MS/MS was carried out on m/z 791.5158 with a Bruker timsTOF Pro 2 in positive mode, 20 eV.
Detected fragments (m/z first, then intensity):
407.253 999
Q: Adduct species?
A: [2M+Na]+
Q: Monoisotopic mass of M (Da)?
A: 384.2638
Q: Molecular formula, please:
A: C21H32N6O
Q: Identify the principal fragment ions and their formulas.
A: 407.253 C21H32N6NaO+
